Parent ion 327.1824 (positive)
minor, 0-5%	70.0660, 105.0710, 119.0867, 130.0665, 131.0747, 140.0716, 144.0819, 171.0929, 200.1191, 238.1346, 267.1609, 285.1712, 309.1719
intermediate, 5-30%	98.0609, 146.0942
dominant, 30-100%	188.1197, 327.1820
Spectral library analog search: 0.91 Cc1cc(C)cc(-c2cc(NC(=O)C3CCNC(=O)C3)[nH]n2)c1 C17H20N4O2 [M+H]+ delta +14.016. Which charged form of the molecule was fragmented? [M+H]+. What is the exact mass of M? 326.1743. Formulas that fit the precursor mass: C13H25F3N4S (-0.2 ppm), C15H31FO2S2 (+0.5 ppm), C18H22N4O2 (+2.6 ppm), C15H23F5N2 (-9.2 ppm), C11H27N4O5P (+9.9 ppm); 33 CHNOPSFCl formulas within 10 ppm. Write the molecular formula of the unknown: C18H22N4O2. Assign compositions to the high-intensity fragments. 309.1719 C18H21N4O+; 267.1609 C16H19N4+; 188.1197 C11H14N3+; 105.0710 C8H9+; 98.0609 C5H8NO+. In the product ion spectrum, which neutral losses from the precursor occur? H2O (water) to 309.1719. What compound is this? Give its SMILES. CC(=O)N1CCC(C(=O)Nc2cc(-c3cc(C)cc(C)c3)n[nH]2)C1. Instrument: Bruker timsTOF Pro 2. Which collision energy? stepped 20/40/60 eV. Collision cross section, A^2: 185.2.
